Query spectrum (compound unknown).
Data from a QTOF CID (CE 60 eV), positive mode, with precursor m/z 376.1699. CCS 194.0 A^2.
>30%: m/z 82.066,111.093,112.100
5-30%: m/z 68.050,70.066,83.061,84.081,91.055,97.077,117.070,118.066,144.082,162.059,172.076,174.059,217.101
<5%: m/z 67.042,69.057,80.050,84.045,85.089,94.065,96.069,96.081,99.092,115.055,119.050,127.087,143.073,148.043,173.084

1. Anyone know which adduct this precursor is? [M+H]+
2. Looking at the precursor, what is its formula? C19H26N3O3S+
3. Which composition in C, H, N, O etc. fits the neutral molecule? C19H25N3O3S
4. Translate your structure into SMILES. Cc1ccc(-c2cc(CN3CCCN(S(=O)(=O)C4CC4)CC3)on2)cc1
